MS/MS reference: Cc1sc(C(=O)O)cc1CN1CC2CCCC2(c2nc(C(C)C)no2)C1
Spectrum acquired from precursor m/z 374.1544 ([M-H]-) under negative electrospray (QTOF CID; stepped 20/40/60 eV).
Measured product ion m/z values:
Intense [30-100%]: 330.1658 [C18H24N3OS-]. Moderate [5-30%]: 288.1184 [C15H18N3OS-] 178.0982 [C9H12N3O-] 179.1193 [C10H15N2O-] 220.1454 [C12H18N3O-]. Faint [0-5%]: 176.0829 [C9H10N3O-] 374.1549 [C19H24N3O3S-] 136.0758 [C8H10NO-] 135.0560 [C7H7N2O-] 289.1380.
